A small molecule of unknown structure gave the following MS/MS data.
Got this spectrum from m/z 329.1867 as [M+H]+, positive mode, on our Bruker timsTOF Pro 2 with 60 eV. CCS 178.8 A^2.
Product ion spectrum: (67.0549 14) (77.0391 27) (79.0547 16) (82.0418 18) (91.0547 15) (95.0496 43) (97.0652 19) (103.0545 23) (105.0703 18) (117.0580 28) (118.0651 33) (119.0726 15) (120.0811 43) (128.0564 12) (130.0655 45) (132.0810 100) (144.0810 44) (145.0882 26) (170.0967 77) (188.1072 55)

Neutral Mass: 328.1787
Precursor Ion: C19H25N2O3+
Fragments: 188.1072 C12H14NO+; 170.0967 C12H12N+; 144.0810 C10H10N+; 132.0810 C9H10N+; 130.0655 C9H8N+
Diagnostic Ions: 77.0391 = phenyl
Formula: C19H24N2O3
Rdbe: 9
Groups: lactam, methoxy, secondary amine, benzene ring, furan
Smiles: COCC(NC(C)c1cccc(N2CCCC2=O)c1)c1ccco1
